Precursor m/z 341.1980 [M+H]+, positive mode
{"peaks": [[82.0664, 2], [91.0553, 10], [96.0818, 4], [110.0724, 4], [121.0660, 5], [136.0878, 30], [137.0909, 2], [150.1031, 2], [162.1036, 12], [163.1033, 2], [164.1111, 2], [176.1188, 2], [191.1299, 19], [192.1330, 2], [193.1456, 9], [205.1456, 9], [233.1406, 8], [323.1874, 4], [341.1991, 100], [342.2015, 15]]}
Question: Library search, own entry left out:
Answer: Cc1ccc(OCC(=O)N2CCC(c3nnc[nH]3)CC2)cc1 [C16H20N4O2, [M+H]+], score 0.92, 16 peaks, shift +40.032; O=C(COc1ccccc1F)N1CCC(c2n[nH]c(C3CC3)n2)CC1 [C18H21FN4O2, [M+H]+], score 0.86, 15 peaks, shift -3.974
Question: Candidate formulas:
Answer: C16H25FN4O3 (-1.0 ppm), C19H24N4O2 (+2.3 ppm), C11H29ClN8S (-5.1 ppm), C14H30FN2O4P (-5.9 ppm); 37 CHNOPSFCl formulas within 10 ppm
Question: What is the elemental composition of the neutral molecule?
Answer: C19H24N4O2
Question: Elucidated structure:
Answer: Cc1cccc(OCC(=O)N2CCC(c3n[nH]c(C4CC4)n3)CC2)c1
Question: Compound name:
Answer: 1-[4-(5-cyclopropyl-1H-1,2,4-triazol-3-yl)piperidin-1-yl]-2-(3-methylphenoxy)ethan-1-one
Question: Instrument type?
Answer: Bruker timsTOF Pro 2
Question: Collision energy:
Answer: stepped 20/40/60 eV
Question: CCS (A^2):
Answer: 179.9
